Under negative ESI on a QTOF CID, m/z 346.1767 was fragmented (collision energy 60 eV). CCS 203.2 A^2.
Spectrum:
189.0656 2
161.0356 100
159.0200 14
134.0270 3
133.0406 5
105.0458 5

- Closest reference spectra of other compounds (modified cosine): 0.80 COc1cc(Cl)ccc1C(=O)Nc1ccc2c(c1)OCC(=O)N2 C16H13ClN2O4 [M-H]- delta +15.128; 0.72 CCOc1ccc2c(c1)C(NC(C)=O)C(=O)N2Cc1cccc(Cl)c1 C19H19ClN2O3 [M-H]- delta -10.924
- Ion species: [M-H]-
- Top-ranked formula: C18H25N3O4
- Report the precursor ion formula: C18H24N3O4-
- Identify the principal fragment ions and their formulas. 161.0356 C8H5N2O2-, 159.0200 C8H3N2O2-, 133.0406 C7H5N2O-, 105.0458 C6H5N2-
- Identify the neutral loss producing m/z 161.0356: C10H19NO2
- Rings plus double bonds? 8
- Compound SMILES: c1cc2c(cc1NC(=O)CN1CCOCC1)N(C)C(=O)C(C)(C)CO2
